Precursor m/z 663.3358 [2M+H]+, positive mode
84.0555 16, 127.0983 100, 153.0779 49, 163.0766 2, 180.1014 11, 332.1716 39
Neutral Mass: 331.1644
Formula: C16H21N5O3
Smiles: CC(NC(=O)NCCc1ccc2c(c1)OCCO2)c1nncn1C
Instrument: Bruker timsTOF Pro 2
Collision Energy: 40 eV
Ccs: 242.1
